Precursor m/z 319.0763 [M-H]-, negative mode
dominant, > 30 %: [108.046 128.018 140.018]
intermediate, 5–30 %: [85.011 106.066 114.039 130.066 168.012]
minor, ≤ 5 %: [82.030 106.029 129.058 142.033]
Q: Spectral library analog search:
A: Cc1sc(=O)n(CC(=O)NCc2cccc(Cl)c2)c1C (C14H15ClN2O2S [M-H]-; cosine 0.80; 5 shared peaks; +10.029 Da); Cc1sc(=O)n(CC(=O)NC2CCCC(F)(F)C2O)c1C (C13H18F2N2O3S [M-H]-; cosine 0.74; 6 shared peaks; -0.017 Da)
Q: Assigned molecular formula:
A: C15H16N2O4S
Q: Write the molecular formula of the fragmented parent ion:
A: C15H15N2O4S-
Q: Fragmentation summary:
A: 168.012 C7H6NO2S-; 140.018 C6H6NOS-; 130.066 C9H8N-; 128.018 C5H6NOS-; 106.066 C7H8N-
Q: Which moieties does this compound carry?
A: carboxylic acid; amide; benzene ring; thiazole
Q: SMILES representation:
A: Cc1sc(=O)n(CC(=O)Nc2ccccc2CC(=O)O)c1C
Q: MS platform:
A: Bruker timsTOF Pro 2
Q: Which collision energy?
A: 40 eV
Q: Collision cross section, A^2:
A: 243.8
